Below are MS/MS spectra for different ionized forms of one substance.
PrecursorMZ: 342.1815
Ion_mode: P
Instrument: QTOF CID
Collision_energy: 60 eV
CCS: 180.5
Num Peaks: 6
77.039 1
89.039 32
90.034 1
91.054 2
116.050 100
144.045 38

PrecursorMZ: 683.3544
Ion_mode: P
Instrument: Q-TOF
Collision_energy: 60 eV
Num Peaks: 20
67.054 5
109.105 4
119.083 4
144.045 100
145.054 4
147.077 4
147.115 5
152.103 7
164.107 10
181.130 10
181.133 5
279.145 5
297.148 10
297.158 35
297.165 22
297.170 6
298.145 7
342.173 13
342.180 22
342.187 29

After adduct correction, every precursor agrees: 341.1742 from 342.1815 as [M+H]+, 341.1736 from 683.3544 as [2M+H]+.
- Formula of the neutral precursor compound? C19H23N3O3
- Base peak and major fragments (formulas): from the [2M+H]+ precursor, 342.180 C19H24N3O3+; 298.145 C18H20NO3+; 181.133 C10H17N2O+; 164.107 C10H14NO+; 144.045 C9H6NO+
- Proposed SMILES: Cc1cc(C#N)ccc1C(=O)N1CCC(C2CCC(C(N)=O)O2)CC1
